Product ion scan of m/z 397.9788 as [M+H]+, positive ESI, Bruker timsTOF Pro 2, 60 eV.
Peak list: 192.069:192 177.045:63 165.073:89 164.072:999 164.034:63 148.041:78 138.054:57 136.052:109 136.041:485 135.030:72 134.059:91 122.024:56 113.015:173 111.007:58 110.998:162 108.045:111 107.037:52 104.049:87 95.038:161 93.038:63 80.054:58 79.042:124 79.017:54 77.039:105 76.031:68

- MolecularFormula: C16H13BrClNO4
- Assigned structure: C1COc2cc(Br)c(NC(=O)COc3ccc(Cl)cc3)cc2O1
